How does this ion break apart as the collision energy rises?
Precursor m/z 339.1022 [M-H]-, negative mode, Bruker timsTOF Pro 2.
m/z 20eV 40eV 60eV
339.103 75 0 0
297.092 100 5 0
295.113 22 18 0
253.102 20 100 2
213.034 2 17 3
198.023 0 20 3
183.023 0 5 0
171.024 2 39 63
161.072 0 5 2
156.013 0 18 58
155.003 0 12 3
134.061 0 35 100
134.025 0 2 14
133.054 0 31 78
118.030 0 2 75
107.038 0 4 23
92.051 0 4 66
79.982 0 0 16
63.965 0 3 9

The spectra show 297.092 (C13H17N2O4S-) as the strongest signal at low energy, with 134.061 (C8H8NO-) taking its place at high energy.
FORMULA	C15H20N2O5S
NAME	3-[1-(4-acetamidobenzenesulfonyl)pyrrolidin-2-yl]propanoic acid
SMILES	CC(=O)Nc1ccc(S(=O)(=O)N2CCCC2CCC(=O)O)cc1
